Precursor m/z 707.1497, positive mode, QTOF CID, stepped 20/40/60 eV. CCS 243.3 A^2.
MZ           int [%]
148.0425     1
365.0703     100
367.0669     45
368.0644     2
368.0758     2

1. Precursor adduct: [2M+Na]+
2. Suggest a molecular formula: C15H19ClN2O3S
3. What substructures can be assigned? amide, sulfone, tertiary amine, benzene ring, aryl chloride
4. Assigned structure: C1(NC(=O)CN2CCS(=O)(=O)CC2)(c2cccc(Cl)c2)CC1
